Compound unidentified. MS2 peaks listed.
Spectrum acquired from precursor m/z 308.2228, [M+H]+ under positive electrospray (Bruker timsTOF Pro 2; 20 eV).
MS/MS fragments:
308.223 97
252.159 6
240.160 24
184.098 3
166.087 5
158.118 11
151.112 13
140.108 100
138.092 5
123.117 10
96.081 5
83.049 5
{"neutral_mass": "307.2147", "fragments": "240.160 C13H22NO3+, 151.112 C10H15O+, 140.108 C8H14NO+", "neutral_losses": "C5H8 (isoprene (C5H8)) to 240.160", "formula": "C18H29NO3", "smiles": "CC(C)=CC1C(C(=O)N2CCCC(CCC(=O)O)C2)C1(C)C"}
